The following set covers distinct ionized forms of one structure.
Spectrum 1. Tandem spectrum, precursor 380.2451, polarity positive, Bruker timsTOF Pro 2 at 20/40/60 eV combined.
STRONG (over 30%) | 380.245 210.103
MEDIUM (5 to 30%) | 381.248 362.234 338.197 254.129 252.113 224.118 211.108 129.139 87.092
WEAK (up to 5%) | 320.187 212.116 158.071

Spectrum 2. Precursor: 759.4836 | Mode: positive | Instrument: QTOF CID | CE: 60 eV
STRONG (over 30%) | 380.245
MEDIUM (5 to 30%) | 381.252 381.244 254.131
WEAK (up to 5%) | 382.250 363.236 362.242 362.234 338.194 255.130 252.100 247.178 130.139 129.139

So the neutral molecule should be 379.2378 from 380.2451 as [M+H]+; 379.2382 from 759.4836 as [2M+H]+.
Deduce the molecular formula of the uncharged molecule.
C22H29N5O
Annotate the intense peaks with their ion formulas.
from the [M+H]+ precursor, 338.197 C19H24N5O+, 254.129 C15H16N3O+, 252.113 C15H14N3O+, 210.103 C13H12N3+, 87.092 C4H11N2+
Proposed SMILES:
CC(C)N1CCN(C(=O)CCc2c(C)nc3c4ccccc4nn3c2C)CC1
